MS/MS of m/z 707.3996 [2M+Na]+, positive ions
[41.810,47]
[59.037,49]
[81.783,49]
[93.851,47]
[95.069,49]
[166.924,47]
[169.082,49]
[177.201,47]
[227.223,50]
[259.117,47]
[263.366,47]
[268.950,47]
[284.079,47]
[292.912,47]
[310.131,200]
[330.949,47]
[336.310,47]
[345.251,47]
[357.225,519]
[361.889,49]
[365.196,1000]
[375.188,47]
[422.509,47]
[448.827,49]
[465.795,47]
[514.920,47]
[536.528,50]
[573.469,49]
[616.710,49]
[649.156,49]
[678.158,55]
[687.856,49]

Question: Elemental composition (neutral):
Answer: C19H26N4O2
Question: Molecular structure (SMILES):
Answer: CN(C)CCn1ccc(C(=O)NC2CC(C)(C)Oc3ccccc32)n1
Question: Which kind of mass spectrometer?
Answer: Bruker timsTOF Pro 2
Question: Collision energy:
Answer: stepped 20/40/60 eV
Question: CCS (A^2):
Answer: 260.0
